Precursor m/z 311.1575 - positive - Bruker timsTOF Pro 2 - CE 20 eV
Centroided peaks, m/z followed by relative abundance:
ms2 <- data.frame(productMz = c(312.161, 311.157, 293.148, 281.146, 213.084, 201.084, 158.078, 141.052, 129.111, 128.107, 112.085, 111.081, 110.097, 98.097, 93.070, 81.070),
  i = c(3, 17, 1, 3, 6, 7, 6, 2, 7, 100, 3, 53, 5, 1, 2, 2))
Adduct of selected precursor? [M+H]+
Which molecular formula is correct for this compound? C16H20F2N2O2
Notes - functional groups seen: urea, benzene ring, aryl fluoride
Propose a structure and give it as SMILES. O=C(NCCc1cccc(F)c1F)NC1CC12CCOCC2
